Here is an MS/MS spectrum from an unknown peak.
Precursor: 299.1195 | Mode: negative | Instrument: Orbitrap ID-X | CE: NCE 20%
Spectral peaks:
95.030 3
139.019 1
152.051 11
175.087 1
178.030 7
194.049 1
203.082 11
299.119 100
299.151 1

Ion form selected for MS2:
[M-H]-
Give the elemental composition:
C17H17FN2O2
Which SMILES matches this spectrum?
CC(NC(=O)CNC(=O)c1cccc(F)c1)c1ccccc1
